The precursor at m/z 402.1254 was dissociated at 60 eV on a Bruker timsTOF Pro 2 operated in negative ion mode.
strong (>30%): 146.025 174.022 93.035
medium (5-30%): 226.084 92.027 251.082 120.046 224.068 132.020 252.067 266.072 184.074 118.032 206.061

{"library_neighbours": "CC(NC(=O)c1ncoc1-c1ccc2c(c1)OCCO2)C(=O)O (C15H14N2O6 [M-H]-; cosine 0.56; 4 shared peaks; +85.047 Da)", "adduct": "[M-H]-", "neutral_mass": "403.1332", "candidate_formulas": "C23H18FN3O3 (-1.3 ppm), C16H23FN3O6P (+4.5 ppm), C20H25ClF3NS (-5.3 ppm), C13H26ClN3O9 (-7.6 ppm), C11H26N5O7PS (+9.0 ppm); 150 CHNOPSFCl formulas within 10 ppm", "formula": "C23H18FN3O3", "precursor_ion": "C23H17FN3O3-", "fragments": "251.082 C15H11N2O2-; 206.061 C14H8NO-; 146.025 C8H4NO2-; 120.046 C7H6NO-; 93.035 C6H5O-", "smiles": "O=C(NCc1ccccc1)c1cccc(OCc2nc(-c3ccc(F)cc3)no2)c1"}
